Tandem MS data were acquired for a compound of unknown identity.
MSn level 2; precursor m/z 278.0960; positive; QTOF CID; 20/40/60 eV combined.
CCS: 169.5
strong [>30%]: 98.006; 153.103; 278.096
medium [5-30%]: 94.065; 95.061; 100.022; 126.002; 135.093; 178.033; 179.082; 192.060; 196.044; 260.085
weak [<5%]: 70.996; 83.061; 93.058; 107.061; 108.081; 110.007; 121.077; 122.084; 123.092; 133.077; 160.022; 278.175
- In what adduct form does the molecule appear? [M+H]+
- Composition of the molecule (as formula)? C13H15N3O2S
- Notes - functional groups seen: amide, thiophene, pyrazole
- Elucidated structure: Cn1cc(C2OCCC2C(=O)Nc2ccsc2)cn1
